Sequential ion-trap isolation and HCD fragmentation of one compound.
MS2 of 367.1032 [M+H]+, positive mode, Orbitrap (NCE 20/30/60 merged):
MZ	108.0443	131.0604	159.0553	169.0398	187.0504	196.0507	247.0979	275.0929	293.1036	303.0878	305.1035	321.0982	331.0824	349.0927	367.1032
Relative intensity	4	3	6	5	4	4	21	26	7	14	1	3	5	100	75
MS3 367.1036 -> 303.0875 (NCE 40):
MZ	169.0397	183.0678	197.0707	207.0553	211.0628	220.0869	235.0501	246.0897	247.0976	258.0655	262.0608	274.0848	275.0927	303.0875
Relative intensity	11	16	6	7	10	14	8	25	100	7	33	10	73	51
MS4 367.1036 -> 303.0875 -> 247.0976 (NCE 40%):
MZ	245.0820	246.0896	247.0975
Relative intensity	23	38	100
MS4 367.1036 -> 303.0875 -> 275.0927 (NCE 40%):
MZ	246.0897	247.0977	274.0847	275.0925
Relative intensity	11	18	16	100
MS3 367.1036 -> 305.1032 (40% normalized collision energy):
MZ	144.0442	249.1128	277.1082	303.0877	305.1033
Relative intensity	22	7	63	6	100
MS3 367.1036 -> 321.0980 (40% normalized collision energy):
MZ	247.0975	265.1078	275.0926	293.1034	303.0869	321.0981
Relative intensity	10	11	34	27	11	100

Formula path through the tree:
C18H15N4O5+ -(CH4O3)-> C17H11N4O2+ -(C2O2)-> C15H11N4+
C18H15N4O5+ -(CH4O3)-> C17H11N4O2+ -(CO)-> C16H11N4O+
C18H15N4O5+ -(CH2O3)-> C17H13N4O2+
C18H15N4O5+ -(CH2O2)-> C17H13N4O3+
Formula	C18H14N4O5
Smiles	O=C(O)c1cccc(Nc2nccc(Nc3ccc(O)c(C(=O)O)c3)n2)c1
